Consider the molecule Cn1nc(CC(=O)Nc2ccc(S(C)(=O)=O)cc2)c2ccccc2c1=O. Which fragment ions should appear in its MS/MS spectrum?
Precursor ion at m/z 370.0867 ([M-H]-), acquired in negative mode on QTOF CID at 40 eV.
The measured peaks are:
mass	Rel. Int.	Annotation
173.0722	100	C10H9N2O-
171.0570	2	C10H7N2O-
170.0294	4	C7H8NO2S-
160.0396	8
158.0487	87
145.0769	3	C9H9N2-
130.0532	5
102.0355	68	C7H4N-
CCS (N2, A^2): 192.4
